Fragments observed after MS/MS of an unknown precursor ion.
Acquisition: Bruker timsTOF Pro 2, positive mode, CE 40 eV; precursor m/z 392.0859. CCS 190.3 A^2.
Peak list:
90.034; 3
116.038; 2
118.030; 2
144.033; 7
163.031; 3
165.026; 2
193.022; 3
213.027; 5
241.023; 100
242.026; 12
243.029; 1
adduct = [M+H]+
formula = C18H12F3N3O4
smiles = O=C(Nc1cccc2c1OCCO2)c1ccc(-c2noc(C(F)(F)F)n2)cc1
name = N-(2,3-dihydro-1,4-benzodioxin-5-yl)-4-[5-(trifluoromethyl)-1,2,4-oxadiazol-3-yl]benzamide
